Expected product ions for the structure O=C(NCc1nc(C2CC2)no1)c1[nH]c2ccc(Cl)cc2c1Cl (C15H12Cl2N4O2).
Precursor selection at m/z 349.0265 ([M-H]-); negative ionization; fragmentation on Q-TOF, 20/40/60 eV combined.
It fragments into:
STRONG [>30%]: m/z 183.9727 [C8H4Cl2N-] 238.9785 [C10H5Cl2N2O-] 349.0267 [C15H11Cl2N4O2-]
MEDIUM [5-30%]: m/z 97.0046 147.9960 [C8H3ClN-] 203.0016 [C10H4ClN2O-] 208.9675 [C9H3Cl2N2-] 210.9833 [C9H5Cl2N2-] 226.9783 [C9H5Cl2N2O-]
WEAK [<5%]: m/z 175.0063 [C9H4ClN2-]
